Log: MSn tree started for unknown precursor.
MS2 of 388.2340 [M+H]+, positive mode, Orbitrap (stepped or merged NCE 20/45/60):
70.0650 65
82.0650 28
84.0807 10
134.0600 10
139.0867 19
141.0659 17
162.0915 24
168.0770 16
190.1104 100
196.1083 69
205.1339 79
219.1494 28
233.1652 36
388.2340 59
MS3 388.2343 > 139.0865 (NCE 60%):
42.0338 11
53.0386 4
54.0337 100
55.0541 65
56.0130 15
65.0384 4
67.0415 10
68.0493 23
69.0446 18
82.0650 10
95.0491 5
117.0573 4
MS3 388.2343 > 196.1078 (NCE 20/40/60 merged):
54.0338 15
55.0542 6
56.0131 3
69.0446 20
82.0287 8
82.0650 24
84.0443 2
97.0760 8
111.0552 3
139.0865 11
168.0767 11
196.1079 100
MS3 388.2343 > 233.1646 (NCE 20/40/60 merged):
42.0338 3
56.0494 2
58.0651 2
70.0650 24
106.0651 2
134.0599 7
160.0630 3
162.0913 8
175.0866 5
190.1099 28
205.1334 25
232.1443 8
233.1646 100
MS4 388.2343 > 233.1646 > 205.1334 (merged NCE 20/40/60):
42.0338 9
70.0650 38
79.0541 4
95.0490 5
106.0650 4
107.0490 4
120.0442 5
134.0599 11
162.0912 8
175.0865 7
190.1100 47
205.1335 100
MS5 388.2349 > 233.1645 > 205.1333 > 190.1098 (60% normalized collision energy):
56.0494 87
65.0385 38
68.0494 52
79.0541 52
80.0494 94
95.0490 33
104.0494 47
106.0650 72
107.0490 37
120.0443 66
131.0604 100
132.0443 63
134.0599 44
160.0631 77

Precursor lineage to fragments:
C20H30N5O3+ -(C11H16N2O)-> C9H14N3O2+
C20H30N5O3+ -(C6H9N3O2)-> C14H21N2O+ -(C2H4)-> C12H17N2O+ -(CH3)-> C11H14N2O+
Q: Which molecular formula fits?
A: C20H29N5O3
Q: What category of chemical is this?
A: Organoheterocyclic compounds > Diazinanes > Piperazines
Q: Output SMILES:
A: COc1ccccc1N1CCN(CCCNc2cc(=O)n(C)c(=O)n2C)CC1
Q: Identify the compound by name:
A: urapidil
